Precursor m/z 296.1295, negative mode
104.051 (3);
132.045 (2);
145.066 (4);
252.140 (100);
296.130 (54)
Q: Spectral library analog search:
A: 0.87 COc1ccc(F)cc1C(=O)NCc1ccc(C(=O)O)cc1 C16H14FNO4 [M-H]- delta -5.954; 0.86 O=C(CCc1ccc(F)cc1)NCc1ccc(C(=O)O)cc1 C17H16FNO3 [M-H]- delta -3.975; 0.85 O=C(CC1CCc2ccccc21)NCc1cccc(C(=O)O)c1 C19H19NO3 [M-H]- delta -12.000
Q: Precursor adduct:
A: [M-H]-
Q: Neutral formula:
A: C18H19NO3
Q: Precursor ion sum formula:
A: C18H18NO3-
Q: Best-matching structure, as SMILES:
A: Cc1cccc(CCC(=O)NCc2cccc(C(=O)O)c2)c1
Q: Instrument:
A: Bruker timsTOF Pro 2
Q: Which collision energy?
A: 20 eV
Q: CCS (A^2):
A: 172.5
